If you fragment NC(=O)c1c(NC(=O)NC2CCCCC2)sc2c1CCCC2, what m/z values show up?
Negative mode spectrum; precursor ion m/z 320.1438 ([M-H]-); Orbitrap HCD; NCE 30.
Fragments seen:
over 30%: 152.0531 [C8H10NS-] 161.0711 195.0587 [C9H11N2OS-]
up to 5%: 41.9980 [CNO-] 125.0421
